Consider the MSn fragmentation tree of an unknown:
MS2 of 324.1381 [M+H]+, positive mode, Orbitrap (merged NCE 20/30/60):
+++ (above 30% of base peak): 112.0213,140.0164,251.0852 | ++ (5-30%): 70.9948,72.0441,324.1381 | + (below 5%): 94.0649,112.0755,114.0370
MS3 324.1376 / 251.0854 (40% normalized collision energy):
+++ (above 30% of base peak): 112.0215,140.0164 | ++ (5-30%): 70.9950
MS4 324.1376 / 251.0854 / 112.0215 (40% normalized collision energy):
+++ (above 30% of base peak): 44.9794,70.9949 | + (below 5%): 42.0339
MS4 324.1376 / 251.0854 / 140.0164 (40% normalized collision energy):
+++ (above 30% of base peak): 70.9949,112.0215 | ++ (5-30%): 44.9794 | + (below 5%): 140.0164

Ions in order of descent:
C15H22N3O3S+, minus C3H7NO gives C12H15N2O2S+, minus C7H9NO2 gives C5H6NS+
C15H22N3O3S+, minus C3H7NO gives C12H15N2O2S+, minus C6H9NO gives C6H6NOS+
Question: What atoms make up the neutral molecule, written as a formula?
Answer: C15H21N3O3S
Question: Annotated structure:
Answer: Cc1nc(C)c(C(=O)N2C(C(=O)N(C)C)CC3OCCC32)s1
